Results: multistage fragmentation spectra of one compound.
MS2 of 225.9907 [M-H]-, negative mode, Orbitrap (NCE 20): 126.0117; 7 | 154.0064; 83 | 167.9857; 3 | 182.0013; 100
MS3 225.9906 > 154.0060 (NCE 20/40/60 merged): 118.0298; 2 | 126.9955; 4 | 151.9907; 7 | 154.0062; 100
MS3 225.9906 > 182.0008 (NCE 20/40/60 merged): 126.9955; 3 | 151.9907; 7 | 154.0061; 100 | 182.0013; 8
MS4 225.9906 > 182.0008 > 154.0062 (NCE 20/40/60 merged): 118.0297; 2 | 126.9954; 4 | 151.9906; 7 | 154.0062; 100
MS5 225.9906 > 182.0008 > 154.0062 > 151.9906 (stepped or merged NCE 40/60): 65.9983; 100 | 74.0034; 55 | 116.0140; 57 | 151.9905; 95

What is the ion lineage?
C9H5ClNO4- -(C2O3)-> C7H5ClNO-
C9H5ClNO4- -(CO2)-> C8H5ClNO2- -(CO)-> C7H5ClNO- -(H2)-> C7H3ClNO-
1. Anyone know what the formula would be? C9H6ClNO4
2. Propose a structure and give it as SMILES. O=C(O)Cn1c(=O)oc2ccc(Cl)cc21
